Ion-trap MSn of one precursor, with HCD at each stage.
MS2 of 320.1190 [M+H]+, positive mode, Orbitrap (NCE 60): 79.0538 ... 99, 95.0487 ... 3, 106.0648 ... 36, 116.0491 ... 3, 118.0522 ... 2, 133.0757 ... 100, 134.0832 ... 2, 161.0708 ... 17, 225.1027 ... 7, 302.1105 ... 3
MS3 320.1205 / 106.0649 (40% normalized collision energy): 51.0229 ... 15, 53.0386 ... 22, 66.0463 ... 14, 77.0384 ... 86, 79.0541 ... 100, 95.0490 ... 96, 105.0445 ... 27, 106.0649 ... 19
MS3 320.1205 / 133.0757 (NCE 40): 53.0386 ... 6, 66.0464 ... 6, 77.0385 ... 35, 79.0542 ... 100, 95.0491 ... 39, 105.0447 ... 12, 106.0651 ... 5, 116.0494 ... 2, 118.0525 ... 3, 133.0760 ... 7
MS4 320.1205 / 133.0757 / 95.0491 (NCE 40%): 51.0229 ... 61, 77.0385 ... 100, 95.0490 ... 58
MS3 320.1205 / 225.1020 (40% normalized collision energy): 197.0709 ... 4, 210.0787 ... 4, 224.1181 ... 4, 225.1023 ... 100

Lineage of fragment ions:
C16H16F2N3O2+, minus C8H7F2NO2 gives C8H9N2+
Formula: C16H15F2N3O2
Translate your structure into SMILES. O=C(Nc1cccc(OC(F)F)c1)c1ncnc2c1CCCC2
